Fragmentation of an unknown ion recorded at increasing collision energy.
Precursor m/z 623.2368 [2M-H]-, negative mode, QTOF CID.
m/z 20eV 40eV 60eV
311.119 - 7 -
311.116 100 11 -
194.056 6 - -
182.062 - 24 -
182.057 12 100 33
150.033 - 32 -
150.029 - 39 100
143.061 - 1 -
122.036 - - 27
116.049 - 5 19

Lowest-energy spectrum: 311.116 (C16H15N4O3-) on top. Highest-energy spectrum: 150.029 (C6H4N3O2-) on top.
Formula	C16H16N4O3
Smiles	COC(=O)C(Cc1c[nH]c2ccccc12)NC(=O)c1cc[nH]n1
